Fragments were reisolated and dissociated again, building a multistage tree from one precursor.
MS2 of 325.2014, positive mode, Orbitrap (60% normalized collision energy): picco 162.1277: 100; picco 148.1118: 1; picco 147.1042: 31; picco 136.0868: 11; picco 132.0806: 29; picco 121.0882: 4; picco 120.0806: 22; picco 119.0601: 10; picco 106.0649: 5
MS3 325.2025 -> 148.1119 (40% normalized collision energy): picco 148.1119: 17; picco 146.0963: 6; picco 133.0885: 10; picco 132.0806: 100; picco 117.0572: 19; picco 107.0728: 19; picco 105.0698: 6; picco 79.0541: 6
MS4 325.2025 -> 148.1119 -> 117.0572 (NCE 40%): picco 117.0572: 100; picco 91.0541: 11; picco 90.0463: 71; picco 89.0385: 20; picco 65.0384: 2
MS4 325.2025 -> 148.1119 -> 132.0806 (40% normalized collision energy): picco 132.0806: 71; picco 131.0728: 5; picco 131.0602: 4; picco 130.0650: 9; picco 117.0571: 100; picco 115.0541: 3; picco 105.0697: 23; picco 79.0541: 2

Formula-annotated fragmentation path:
C19H25N4O+ -(C9H11N3O)-> C10H14N+ -(C2H7)-> C8H7N+
C19H25N4O+ -(C9H11N3O)-> C10H14N+ -(CH4)-> C9H10N+
adduct	[M+H]+
formula	C19H24N4O
smiles	CCC(Nc1ccc(C)cc1C)C(=O)NN=Cc1cccc(C)n1
